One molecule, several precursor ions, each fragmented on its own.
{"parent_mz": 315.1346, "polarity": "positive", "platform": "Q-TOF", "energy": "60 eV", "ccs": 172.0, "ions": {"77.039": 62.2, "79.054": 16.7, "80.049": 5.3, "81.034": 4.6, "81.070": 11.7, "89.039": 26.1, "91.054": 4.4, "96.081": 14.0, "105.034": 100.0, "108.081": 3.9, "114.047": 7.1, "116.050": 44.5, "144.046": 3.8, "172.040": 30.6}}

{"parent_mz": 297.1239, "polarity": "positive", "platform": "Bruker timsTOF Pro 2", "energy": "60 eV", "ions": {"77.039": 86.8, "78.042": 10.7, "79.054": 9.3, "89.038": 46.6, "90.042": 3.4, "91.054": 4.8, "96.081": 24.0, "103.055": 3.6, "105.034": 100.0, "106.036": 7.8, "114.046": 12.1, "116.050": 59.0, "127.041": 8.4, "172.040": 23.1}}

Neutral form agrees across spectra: 314.1273 from 315.1346 as [M+H]+; 314.1272 from 297.1239 as [M+H-H2O]+.
- Formula: C17H18N2O4
- Main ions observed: from the [M+H]+ precursor, 172.040 C10H6NO2+, 116.050 C8H6N+, 105.034 C7H5O+, 79.054 C6H7+, 77.039 C6H5+
- Annotation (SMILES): O=C(O)CC1CCCN(C(=O)c2cc(-c3ccccc3)on2)C1
